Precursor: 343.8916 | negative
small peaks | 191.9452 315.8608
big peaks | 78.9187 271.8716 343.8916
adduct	[M-H]-
neutral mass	344.9000
formula	C11H9Br2NO2
fragments	315.8608 C9H4Br2NO2-; 271.8716 C8H4Br2N-; 78.9187 Br-
neutral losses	C2H4 (ethylene) to 315.8608
rdbe	7
smiles	CCOC(=O)c1cc2c(Br)cc(Br)cc2[nH]1
instrument	Orbitrap ID-X, MSn scans merged into one pseudo-MS2
collision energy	NCE 20/40/45/60 merged
